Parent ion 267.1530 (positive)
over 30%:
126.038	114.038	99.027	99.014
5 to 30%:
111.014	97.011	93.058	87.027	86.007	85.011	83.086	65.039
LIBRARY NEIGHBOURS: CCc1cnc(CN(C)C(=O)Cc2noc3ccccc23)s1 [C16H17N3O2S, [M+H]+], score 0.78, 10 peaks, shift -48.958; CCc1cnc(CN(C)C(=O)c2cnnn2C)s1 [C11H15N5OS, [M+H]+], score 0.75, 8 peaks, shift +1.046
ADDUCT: [M+H]+
FORMULA: C14H22N2OS
PRECURSOR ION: C14H23N2OS+
RDBE: 5
GROUPS: amide, thiazole
SMILES: CCc1cnc(CN(C)C(=O)CC2CCCC2)s1
NAME: 2-cyclopentyl-N-[(5-ethyl-1,3-thiazol-2-yl)methyl]-N-methylacetamide
INSTRUMENT: Bruker timsTOF Pro 2
COLLISION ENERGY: 60 eV
CCS: 166.5
